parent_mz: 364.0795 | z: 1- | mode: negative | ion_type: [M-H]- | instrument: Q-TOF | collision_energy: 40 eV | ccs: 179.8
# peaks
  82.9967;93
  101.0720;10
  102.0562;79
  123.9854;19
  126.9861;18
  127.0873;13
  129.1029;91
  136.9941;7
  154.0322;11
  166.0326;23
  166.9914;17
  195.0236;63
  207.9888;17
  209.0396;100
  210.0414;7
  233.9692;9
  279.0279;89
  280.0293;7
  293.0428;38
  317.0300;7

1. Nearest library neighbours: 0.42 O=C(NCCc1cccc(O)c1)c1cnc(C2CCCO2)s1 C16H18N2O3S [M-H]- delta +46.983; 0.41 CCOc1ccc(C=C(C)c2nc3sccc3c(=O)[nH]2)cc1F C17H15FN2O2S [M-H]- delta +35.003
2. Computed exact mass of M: 365.0868
3. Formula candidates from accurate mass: C16H19N3O3S2 (0.0 ppm), C18H20ClNO3S (+4.2 ppm), C14H18F3N3OS2 (+6.7 ppm); 120 CHNOPSFCl formulas within 10 ppm
4. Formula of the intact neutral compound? C16H19N3O3S2
5. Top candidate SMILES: CCNC(=O)CN(CC)C(=O)c1ccsc1NC(=O)c1cccs1
6. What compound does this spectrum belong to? N-(3-{ethyl[(ethylcarbamoyl)methyl]carbamoyl}thiophen-2-yl)thiophene-2-carboxamide
